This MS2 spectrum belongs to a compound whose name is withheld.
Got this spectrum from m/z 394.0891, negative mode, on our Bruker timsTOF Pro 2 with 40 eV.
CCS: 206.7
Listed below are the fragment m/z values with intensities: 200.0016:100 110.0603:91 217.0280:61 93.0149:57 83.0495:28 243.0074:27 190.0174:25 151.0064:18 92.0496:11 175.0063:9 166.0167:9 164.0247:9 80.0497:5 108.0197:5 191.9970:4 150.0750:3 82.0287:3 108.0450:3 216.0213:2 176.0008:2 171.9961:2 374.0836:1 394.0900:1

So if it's [M-H]-, the molecule itself is 394.0891 + 1.0073 = 395.0964 Da.
Entry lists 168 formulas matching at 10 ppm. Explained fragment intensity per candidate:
C18H14FN7OS -0.2 ppm, 100%
C17H16ClF2N5O2 +0.8 ppm, 100%
C15H23FNO6PS -1.0 ppm, 99%
C16H16F2N5O3P +1.3 ppm, 100%
C16H23ClFNO5S -1.5 ppm, 99%
Candidates C17H16ClF2N5O2 and C18H14FN7OS explain the spectrum equally; C17H16ClF2N5O2 is correct (+0.8 ppm, RDBE 11).
Fragments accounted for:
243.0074 C11H4ClN4O-, loss of C6H11F2NO
217.0280 C10H6ClN4-, loss of C7H9F2NO2
200.0016 C10H3ClN3-, loss of C7H12F2N2O2
190.0174 C9H5ClN3-, loss of C8H10F2N2O2
175.0063 C9H4ClN2-, loss of C8H11F2N3O2
110.0603 C6H8NO-, loss of C11H7ClF2N4O
83.0495 C5H7O-, loss of C12H8ClF2N5O
Cleavage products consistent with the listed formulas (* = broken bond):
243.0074 *C(=O)Nc1ccn(-c2ccc(Cl)cc2C#N)n1
217.0280 *Nc1ccn(-c2ccc(Cl)cc2C#N)n1
200.0016 *c1ccn(-c2ccc(Cl)cc2C#N)n1
190.0174 *Nc1ccn(-c2ccc(Cl)cc2*)n1
Our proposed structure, CC1(C(F)F)CN(C(=O)Nc2ccn(-c3ccc(Cl)cc3C#N)n2)CCO1, matches the formula C17H16ClF2N5O2.
